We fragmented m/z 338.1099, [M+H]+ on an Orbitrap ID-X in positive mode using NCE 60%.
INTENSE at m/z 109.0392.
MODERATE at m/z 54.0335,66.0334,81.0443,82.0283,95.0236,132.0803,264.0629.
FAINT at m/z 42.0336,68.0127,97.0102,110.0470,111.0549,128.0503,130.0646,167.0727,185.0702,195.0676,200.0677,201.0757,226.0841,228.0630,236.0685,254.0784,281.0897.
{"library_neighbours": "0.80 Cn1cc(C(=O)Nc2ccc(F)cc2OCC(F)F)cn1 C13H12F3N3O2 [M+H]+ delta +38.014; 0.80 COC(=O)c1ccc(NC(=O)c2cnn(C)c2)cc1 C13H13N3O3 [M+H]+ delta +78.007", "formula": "C16H14F3N3O2", "smiles": "COc1nccc(C(=O)N2CCC(C(F)(F)F)c3ccccc32)n1"}
